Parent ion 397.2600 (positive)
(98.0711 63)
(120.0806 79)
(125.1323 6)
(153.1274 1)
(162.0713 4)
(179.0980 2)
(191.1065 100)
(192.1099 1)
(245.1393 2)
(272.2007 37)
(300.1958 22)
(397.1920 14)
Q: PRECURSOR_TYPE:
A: [M+H]+
Q: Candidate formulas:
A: C23H32N4O2 (+0.5 ppm), C19H37FO7 (+1.0 ppm), C15H36N6O4S (+2.1 ppm), C16H29FN10O (+4.4 ppm); 22 CHNOPSFCl formulas within 5 ppm
Q: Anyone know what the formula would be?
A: C23H32N4O2
Q: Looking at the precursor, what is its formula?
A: C23H33N4O2+
Q: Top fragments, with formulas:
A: 300.1958 C19H26NO2+; 272.2007 C18H26NO+; 191.1065 C12H15O2+; 120.0806 C8H10N+; 98.0711 C4H8N3+
Q: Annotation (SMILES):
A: CC(C)C1CCC(C(=O)NC(Cc2ccccc2)C(=O)Nc2cnn(C)c2)CC1
Q: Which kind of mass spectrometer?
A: Orbitrap ID-X
Q: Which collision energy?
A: NCE 20
